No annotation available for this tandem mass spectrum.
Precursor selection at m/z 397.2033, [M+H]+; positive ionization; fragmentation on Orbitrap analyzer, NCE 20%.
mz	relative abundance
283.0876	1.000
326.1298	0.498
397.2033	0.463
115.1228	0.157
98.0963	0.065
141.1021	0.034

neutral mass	396.1962
precursor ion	C22H26FN4O2+
fragments	326.1298 C18H17FN3O2+, 283.0876 C16H12FN2O2+, 115.1228 C6H15N2+
neutral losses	C4H9N (pyrrolidine) to 326.1298
formula	C22H25FN4O2
rdbe	12
groups	amide, lactam, tertiary amine, benzene ring, pyrrolidine, aryl fluoride
name	Toceranib
smiles	Cc1[nH]c(C=C2C(=O)Nc3ccc(F)cc32)c(C)c1C(=O)NCCN1CCCC1
